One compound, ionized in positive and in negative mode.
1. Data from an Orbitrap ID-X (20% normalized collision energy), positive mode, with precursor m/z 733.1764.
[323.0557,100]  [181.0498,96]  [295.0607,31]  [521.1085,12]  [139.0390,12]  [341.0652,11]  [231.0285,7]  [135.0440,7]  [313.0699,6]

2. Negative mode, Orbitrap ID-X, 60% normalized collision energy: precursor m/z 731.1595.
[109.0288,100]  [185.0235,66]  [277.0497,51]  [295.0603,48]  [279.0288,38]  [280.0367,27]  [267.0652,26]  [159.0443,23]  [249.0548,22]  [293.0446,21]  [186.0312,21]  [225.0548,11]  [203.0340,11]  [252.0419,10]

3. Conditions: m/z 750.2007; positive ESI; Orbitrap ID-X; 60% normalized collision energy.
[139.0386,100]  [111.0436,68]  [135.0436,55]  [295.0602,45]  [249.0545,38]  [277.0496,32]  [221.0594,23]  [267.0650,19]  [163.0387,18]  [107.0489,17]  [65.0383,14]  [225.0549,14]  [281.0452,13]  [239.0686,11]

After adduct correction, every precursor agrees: 732.1691 from 733.1764 as [M+H]+; 732.1668 from 731.1595 as [M-H]-; 732.1669 from 750.2007 as [M+NH4]+.
- What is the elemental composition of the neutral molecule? C37H32O16
- What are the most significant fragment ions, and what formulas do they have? from the [M+H]+ precursor, 521.1085 C27H21O11+, 323.0557 C18H11O6+, 295.0607 C17H11O5+, 181.0498 C9H9O4+, 139.0390 C7H7O3+
- Enter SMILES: COC(=O)C(Cc1ccc(O)c(O)c1)OC(=O)C1c2c(C=CC(=O)OC(Cc3ccc(O)c(O)c3)C(=O)O)ccc(O)c2OC1c1ccc(O)c(O)c1
- Compound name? 9''-Methyl salvianolate B
